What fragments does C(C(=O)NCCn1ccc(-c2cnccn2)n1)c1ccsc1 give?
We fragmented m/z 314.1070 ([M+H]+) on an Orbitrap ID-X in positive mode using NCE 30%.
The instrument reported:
97.0106 57 C5H5S+
147.0665 23 C7H7N4+
168.0479 999 C8H10NOS+
173.0824 21 C9H9N4+
190.1089 61 C9H12N5+
